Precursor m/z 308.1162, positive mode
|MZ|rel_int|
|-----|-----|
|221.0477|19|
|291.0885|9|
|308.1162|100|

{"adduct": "[M+H]+", "neutral_mass": "307.1088", "candidate_formulas": "C15H18ClN3O2 (+0.6 ppm), C9H19F2NO8 (+3.4 ppm), C7H16F3N5O5 (-4.7 ppm); 20 CHNOPSFCl formulas within 5 ppm", "formula": "C15H18ClN3O2", "precursor_ion": "C15H19ClN3O2+", "fragments": "291.0885 C15H16ClN2O2+; 221.0477 C11H10ClN2O+", "groups": "amide, methoxy, benzene ring, pyridine, aryl chloride", "smiles": "COc1ccc2ncc(Cl)c(NCC(C)(C)C(N)=O)c2c1", "instrument": "Orbitrap ID-X", "collision_energy": "NCE 20%"}
